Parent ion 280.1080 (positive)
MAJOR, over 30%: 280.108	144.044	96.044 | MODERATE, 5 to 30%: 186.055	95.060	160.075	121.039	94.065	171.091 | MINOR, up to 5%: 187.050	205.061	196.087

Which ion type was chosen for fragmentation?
[M+H]+
Identify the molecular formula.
C16H13N3O2
Please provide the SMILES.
Cc1onc(-c2ccccc2)c1C(=O)Nc1ccncc1
Identify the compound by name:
5-methyl-3-phenyl-N-(pyridin-4-yl)-1,2-oxazole-4-carboxamide
MS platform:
Orbitrap ID-X
Collision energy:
NCE 20
